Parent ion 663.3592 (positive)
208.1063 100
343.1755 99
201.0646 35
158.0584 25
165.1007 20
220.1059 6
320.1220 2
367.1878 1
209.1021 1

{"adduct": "[2M+Na]+", "neutral_mass": "320.1848", "formula": "C16H24N4O3", "fragments": "220.1059 C9H15N3NaO2+, 208.1063 C8H15N3NaO2+, 201.0646 C9H10N2NaO2+, 165.1007 C7H14N2NaO+, 158.0584 C8H9NNaO+", "smiles": "N(Cc1c(C)cc(C)[nH]c1=O)C(=O)N1CCCC(NC(C)=O)C1", "instrument": "Bruker timsTOF Pro 2", "collision_energy": "60 eV", "ccs": "250.2"}
